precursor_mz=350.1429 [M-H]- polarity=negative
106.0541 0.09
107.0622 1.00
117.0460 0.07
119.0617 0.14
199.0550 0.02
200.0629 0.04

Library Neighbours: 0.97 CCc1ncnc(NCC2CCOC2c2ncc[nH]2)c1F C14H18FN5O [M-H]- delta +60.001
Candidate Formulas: C10H21N7O7 (-0.2 ppm), C19H18FN5O (+1.8 ppm), C8H21ClF3N9O (-2.3 ppm); 54 CHNOPSFCl formulas within 10 ppm
Formula: C19H18FN5O
Precursor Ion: C19H17FN5O-
Name: 6-fluoro-4-({[(2R,3S)-2-(1H-imidazol-2-yl)oxolan-3-yl]methyl}amino)-8-methylquinoline-3-carbonitrile
Smiles: Cc1cc(F)cc2c(NCC3CCOC3c3ncc[nH]3)c(C#N)cnc12
Instrument: Bruker timsTOF Pro 2
Collision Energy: 60 eV
Ccs: 180.5
